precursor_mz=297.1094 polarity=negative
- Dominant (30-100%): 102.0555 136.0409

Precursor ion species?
[M-H]-
Possible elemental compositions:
C13H18N2O6 (+0.6 ppm), C7H19FN8S2 (+2.9 ppm), C16H17F3O2 (-4.7 ppm), C14H19FN2O2S (+5.2 ppm), C12H27O2PS2 (-7.8 ppm); 38 CHNOPSFCl formulas within 10 ppm
Anyone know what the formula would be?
C13H18N2O6
Calc. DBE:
6
Structure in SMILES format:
O=C(O)CCN(C)C(=O)NCc1cc(C(=O)OC)c(C)o1
Which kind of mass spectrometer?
Bruker timsTOF Pro 2
CE:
40 eV
Collision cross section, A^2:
235.4
